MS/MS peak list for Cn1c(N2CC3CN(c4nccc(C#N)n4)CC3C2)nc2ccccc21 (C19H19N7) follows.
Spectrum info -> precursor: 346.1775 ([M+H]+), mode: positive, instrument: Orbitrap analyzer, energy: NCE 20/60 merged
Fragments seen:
118.041	6
132.068	5	C8H8N2+
133.051	4	C6H5N4+
133.076	5	C8H9N2+
146.071	2	C8H8N3+
147.066	7	C7H7N4+
147.079	3	C8H9N3+
160.087	20	C9H10N3+
186.102	3	C11H12N3+
198.102	2	C12H12N3+
199.098	4	C11H11N4+
212.118	3	C13H14N3+
346.179	100
